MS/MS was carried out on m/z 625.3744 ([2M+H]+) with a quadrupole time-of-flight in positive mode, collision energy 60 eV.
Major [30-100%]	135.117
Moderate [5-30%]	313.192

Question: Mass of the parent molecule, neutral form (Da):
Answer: 312.1838
Question: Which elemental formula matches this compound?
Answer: C19H24N2O2
Question: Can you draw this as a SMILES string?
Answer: C1C2CC3CC1CC(NC(=O)c1cccc(NC(C)=O)c1)(C3)C2
